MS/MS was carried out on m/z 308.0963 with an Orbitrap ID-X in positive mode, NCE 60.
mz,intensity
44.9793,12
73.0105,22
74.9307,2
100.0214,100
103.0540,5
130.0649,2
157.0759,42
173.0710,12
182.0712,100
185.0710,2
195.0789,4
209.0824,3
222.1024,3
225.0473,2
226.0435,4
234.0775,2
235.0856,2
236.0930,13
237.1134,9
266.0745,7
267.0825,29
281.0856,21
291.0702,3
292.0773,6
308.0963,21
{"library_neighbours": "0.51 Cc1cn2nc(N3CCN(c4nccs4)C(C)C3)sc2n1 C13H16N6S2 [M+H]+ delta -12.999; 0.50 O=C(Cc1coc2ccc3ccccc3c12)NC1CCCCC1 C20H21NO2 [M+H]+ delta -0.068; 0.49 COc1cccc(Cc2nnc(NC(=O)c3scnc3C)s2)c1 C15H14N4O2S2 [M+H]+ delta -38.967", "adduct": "[M+H]+", "formula": "C16H13N5S", "smiles": "Cc1csc(-c2c(N)nn3c(-c4ccccc4)ccnc23)n1"}
